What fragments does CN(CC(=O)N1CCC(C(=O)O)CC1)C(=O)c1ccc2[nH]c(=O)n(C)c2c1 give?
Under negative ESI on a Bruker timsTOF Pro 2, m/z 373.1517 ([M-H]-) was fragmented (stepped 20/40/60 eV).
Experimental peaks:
• 128.072 → 0.23 <C6H10NO2->
• 146.049 → 0.08 <C8H6N2O->
• 147.057 → 0.05 <C8H7N2O->
• 199.109 → 0.02 <C9H15N2O3->
• 200.047 → 0.03 <C10H6N3O2->
• 201.055 → 0.16
• 216.078 → 0.31 <C11H10N3O2->
• 218.094 → 0.02 <C11H12N3O2->
• 229.050 → 0.03
• 244.073 → 0.41 <C12H10N3O3->
• 329.161 → 0.02 <C17H21N4O3->
• 373.153 → 1.00 <C18H21N4O5->
